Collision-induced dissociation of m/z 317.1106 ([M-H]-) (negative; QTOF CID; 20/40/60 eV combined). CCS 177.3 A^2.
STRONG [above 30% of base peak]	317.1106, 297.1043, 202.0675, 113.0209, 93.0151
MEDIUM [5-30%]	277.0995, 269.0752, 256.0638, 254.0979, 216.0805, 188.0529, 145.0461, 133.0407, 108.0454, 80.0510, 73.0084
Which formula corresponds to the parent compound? C17H16F2N2O2
Predicted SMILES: C(=O)(NC(c1cc(F)ccc1F)C1CC1)c1ccn(C)c(=O)c1
